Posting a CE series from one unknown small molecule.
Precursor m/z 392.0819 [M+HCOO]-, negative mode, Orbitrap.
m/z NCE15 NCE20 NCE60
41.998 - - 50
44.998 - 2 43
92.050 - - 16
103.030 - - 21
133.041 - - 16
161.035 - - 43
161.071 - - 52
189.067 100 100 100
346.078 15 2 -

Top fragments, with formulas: 346.078 C17H14ClFN3O2-, 189.067 C10H9N2O2-, 133.041 C7H5N2O-, 92.050 C6H6N-, 41.998 CNO-
Best-fit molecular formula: C17H15ClFN3O2
Which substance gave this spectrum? EiM08-09420
SMILES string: O=C(NCc1cccnc1)C1CC(=O)N(c2ccc(Cl)c(F)c2)C1
